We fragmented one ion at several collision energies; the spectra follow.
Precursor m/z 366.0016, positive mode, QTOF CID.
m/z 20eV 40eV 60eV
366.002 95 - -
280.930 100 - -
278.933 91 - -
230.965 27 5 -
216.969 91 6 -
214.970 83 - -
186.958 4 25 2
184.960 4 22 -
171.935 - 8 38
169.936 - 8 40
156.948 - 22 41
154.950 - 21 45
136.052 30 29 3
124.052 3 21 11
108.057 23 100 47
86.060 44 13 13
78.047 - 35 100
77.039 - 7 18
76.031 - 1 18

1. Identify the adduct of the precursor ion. [M+H]+
2. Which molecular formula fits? C12H16BrNO5S
3. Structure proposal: COc1cc(S(=O)(=O)N2CCOCC2)c(OC)cc1Br
